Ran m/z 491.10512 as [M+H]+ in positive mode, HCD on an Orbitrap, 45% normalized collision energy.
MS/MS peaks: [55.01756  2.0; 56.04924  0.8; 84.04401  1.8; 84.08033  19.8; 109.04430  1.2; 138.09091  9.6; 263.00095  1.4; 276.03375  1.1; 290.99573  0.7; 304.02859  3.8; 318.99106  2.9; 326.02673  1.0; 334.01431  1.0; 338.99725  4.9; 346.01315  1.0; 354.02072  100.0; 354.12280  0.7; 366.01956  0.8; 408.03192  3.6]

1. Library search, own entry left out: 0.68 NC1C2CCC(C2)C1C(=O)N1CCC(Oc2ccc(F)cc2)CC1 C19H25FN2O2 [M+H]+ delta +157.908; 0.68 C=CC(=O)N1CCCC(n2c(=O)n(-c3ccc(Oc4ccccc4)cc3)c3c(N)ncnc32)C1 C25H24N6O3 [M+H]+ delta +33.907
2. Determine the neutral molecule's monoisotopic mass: 490.0975
3. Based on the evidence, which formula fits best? C23H21Cl2FN4O3
4. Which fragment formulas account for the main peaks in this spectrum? 354.02072 C15H11Cl2FN3O2+, 304.02859 C14H8ClFN3O2+, 138.09091 C8H12NO+, 84.08033 C5H10N+
5. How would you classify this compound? Benzodiazines
6. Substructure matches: amide, methoxy, aniline nitrogen, benzene ring, piperidine, pyrimidine, aryl fluoride
7. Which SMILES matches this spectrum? C=CC(=O)N1CCC(Oc2cc3c(Nc4ccc(Cl)c(Cl)c4F)ncnc3cc2OC)CC1
8. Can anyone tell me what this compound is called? Poziotinib
